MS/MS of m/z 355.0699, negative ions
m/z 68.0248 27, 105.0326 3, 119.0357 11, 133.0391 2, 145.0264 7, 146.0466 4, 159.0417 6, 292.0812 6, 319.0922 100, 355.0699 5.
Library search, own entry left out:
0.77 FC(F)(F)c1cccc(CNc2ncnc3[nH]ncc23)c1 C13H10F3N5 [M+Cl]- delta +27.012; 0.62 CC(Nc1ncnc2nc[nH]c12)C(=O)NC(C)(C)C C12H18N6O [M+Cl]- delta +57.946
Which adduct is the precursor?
[M+Cl]-
Mass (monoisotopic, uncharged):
320.0997
Possible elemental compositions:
C13H18F2N2O3S (-0.4 ppm), C10H17ClN6O4 (+1.6 ppm), C14H11F3N6 (+2.4 ppm), C10H16F4N2O5 (+3.0 ppm), C8H22ClFN6S2 (-4.7 ppm); 33 CHNOPSFCl formulas within 5 ppm
Give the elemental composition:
C14H11F3N6
Elucidated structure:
FC(F)(F)c1cccc(CNc2cc(-n3cncn3)ncn2)c1
Instrument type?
Orbitrap ID-X
Collision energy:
stepped or merged NCE 15/20/60
